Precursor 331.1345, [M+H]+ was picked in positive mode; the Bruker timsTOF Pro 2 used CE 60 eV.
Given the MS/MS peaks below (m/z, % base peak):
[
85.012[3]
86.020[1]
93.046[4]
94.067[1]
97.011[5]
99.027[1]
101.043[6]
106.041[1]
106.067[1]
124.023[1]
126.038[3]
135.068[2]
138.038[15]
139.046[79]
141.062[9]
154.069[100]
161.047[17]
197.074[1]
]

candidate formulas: C13H27ClO5S (+1.4 ppm), C15H18N6OS (+2.9 ppm), C14H28ClFOS2 (+5.5 ppm), C20H20F2S (+5.6 ppm); 62 CHNOPSFCl formulas within 10 ppm
formula: C15H18N6OS
smiles: CCc1nc(CCNC(=O)c2nc3nccc(C)n3n2)sc1C
name: N-[2-(4-ethyl-5-methyl-1,3-thiazol-2-yl)ethyl]-7-methyl-[1,2,4]triazolo[1,5-a]pyrimidine-2-carboxamide
